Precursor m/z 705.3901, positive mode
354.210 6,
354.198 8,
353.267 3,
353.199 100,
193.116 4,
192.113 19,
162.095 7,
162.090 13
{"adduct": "[2M+H]+", "formula": "C20H24N4O2", "smiles": "O=C(Nc1cnc2c(c1)CCCC2)NC1CCCOC1c1ccncc1", "name": "3-[(2R,3S)-2-(pyridin-4-yl)oxan-3-yl]-1-(5,6,7,8-tetrahydroquinolin-3-yl)urea", "instrument": "Bruker timsTOF Pro 2", "collision_energy": "40 eV", "ccs": "262.1"}
